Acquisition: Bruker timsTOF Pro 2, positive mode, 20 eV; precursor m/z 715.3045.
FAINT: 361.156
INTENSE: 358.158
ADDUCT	[2M+H]+
NEUTRAL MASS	357.1489
FORMULA	C19H20FN3O3
PRECURSOR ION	C38H41F2N6O6+
